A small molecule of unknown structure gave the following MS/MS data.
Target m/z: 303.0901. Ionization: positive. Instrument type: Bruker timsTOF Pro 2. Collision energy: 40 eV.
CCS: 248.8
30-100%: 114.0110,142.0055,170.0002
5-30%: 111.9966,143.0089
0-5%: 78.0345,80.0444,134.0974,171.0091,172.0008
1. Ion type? [M+H]+
2. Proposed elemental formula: C16H15ClN2O2
3. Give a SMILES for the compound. O=C(Cn1cc(Cl)ccc1=O)N1CCCc2ccccc21
